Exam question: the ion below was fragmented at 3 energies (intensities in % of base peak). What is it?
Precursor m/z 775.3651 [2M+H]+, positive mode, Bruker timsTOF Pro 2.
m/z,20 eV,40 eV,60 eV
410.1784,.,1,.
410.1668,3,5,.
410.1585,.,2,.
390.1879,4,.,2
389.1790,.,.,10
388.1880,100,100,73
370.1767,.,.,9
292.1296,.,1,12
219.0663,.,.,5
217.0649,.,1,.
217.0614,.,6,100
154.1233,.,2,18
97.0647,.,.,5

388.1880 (C20H26N3O5+) dominates at low energy and 217.0614 (C11H9N2O3+) at high energy.
Q: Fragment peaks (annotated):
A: 388.1880 C20H26N3O5+, 292.1296 C14H18N3O4+, 217.0614 C11H9N2O3+, 154.1233 C9H16NO+
Q: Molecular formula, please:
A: C20H25N3O5
Q: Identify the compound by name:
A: 2-methyl-4-{3-[(5-methyl-1,2,4-oxadiazol-3-yl)methoxy]benzoyl}-1,9-dioxa-4-azaspiro[5.5]undecane
Q: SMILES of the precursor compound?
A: Cc1nc(COc2cccc(C(=O)N3CC(C)OC4(CCOCC4)C3)c2)no1
